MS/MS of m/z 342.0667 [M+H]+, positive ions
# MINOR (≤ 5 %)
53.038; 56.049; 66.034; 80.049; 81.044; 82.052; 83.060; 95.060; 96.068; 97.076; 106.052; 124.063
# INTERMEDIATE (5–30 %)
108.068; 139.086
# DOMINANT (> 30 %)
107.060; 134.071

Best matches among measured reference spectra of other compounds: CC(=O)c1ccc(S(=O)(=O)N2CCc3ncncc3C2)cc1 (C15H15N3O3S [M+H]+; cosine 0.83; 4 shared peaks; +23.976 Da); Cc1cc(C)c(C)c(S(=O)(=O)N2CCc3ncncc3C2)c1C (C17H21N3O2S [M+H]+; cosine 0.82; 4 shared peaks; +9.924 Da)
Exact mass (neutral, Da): 341.0601
What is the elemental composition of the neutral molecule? C14H16ClN3O3S
Annotation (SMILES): COC1(c2nccn2C)CN(S(=O)(=O)c2cccc(Cl)c2)C1
Which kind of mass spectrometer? Orbitrap ID-X
Energy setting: NCE 60%
